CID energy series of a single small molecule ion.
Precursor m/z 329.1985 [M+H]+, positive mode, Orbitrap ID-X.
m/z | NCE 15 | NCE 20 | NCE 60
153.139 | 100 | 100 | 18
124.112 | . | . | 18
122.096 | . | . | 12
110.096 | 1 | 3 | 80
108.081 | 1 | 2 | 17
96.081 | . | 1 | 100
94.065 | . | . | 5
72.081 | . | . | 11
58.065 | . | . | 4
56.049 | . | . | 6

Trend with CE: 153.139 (C9H17N2+) dominant early, 96.081 (C6H10N+) dominant late.
fragments	153.139 C9H17N2+, 124.112 C8H14N+, 122.096 C8H12N+, 110.096 C7H12N+, 108.081 C7H10N+, 96.081 C6H10N+, 72.081 C4H10N+
formula	C18H24N4O2
smiles	COc1ccc(-c2noc(C(C)N3CCC4(CCNC4)C3)n2)cc1
